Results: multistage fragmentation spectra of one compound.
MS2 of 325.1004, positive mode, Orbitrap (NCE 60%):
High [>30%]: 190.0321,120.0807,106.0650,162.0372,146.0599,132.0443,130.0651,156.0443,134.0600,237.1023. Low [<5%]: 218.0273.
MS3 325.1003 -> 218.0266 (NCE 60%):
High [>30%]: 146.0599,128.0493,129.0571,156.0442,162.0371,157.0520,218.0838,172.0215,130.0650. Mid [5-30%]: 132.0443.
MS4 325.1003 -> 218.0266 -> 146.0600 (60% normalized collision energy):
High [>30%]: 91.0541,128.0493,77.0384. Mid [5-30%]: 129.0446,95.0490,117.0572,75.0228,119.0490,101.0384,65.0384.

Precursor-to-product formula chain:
C18H17N2O2S+ -(C7H9N)-> C11H8NO2S+ -(C2OS)-> C9H8NO+
What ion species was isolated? [M+H]+
Top-ranked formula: C18H16N2O2S
Any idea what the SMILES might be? S1CCC(=O)N(c2ccc(C)cc2)C12C(=O)Nc1ccccc12
